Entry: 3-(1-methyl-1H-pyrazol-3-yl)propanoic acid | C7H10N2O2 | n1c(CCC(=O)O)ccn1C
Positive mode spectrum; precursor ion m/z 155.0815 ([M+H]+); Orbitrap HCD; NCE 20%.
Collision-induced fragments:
**major** 95.0601 109.0758 137.0708
**moderate** 155.0814
